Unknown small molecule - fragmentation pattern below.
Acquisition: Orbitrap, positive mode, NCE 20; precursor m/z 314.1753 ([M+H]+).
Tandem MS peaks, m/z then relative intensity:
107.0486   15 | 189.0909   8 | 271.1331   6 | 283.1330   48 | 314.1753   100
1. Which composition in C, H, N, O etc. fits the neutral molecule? C19H23NO3
2. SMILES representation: c1c2c(cc(OC)c1OC)C(Cc1ccc(O)cc1)N(C)CC2
3. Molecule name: Armepavine
